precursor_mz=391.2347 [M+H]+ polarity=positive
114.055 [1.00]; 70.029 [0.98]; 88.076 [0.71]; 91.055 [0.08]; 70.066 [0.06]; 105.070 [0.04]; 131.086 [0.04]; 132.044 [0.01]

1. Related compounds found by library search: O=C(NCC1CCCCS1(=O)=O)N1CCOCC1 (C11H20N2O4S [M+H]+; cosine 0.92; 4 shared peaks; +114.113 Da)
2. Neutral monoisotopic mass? 390.2267
3. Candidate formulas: C20H30N4O4 (+1.8 ppm), C20H38O3S2 (+3.0 ppm), C21H31FN4S (+5.3 ppm); 48 CHNOPSFCl formulas within 10 ppm
4. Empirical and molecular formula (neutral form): C20H30N4O4
5. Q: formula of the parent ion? C20H31N4O4+
6. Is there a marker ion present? 91.055 = benzyl/tropylium
7. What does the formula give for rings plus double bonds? 8
8. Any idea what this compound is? N-{1-[(morpholine-4-carbonyl)amino]-3-phenylbutan-2-yl}morpholine-4-carboxamide
9. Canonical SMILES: CC(c1ccccc1)C(CNC(=O)N1CCOCC1)NC(=O)N1CCOCC1
10. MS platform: Bruker timsTOF Pro 2
11. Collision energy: 60 eV
12. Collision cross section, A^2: 195.9
